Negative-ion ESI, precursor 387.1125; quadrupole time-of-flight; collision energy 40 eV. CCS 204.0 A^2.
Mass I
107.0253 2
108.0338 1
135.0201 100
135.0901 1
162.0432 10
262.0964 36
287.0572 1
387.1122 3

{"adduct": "[M-H]-", "formula": "C20H21ClN2O4", "groups": "ester; amide; methoxy; benzene ring; pyridine; aryl chloride", "smiles": "C(c1ccc(Cl)cc1)n1cc(NC(=O)C2CC(C)(C(=O)OC)C2)ccc1=O"}
